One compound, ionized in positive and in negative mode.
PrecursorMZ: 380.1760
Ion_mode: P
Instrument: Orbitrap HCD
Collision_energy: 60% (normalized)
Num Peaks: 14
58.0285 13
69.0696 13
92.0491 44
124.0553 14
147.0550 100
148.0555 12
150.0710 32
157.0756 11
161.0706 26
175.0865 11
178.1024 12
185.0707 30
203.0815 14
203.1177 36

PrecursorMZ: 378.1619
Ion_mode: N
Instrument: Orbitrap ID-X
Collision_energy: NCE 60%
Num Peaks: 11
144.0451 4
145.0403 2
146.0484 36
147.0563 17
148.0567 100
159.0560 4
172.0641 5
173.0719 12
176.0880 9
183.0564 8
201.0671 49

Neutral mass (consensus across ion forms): 379.1687 from 380.1760 as [M+H]+; 379.1692 from 378.1619 as [M-H]-
Q: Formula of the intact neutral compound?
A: C22H22FN3O2
Q: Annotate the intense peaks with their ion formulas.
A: from the [M-H]- precursor, 201.0671 C11H9N2O2-; 173.0719 C10H9N2O-; 148.0567 C9H7FN-; 147.0563 C8H7N2O-; 146.0484 C8H6N2O-
Q: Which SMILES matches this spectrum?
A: c1cc(CCCC(=O)N2CC3(CCC3)c3c(F)cccc32)cc2[nH]c(=O)[nH]c12
